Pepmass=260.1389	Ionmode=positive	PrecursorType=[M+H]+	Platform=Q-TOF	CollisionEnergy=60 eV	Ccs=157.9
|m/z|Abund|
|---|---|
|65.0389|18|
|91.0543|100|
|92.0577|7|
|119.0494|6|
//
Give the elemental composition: C14H17N3O2. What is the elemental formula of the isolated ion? C14H18N3O2+. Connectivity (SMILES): Cc1noc(C(C)(C)NC(=O)c2ccccc2C)n1.
